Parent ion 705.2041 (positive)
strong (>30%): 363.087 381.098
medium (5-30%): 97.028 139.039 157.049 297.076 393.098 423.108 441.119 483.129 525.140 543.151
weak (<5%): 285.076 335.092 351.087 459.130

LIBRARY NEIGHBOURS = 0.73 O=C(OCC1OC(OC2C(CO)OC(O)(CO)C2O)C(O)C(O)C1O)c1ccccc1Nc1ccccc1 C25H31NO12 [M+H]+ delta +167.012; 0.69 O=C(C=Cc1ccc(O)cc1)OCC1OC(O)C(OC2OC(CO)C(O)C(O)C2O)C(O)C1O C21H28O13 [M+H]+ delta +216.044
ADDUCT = [M+H]+
NEUTRAL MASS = 704.1952
FORMULA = C33H36O17
FRAGMENTS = 381.098 C21H17O7+; 363.087 C21H15O6+; 297.076 C17H13O5+; 139.039 C7H7O3+; 97.028 C5H5O2+
CLASS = Flavonoids / Flavonoid glycosides
SMILES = COc1c(C2OCC(OC(C)=O)C(OC(C)=O)C2OC(C)=O)c(O)cc2oc(-c3ccc(OC4OC(CO)C(O)C(O)C4O)cc3)cc(=O)c12
INSTRUMENT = Orbitrap ID-X
COLLISION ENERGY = NCE 30
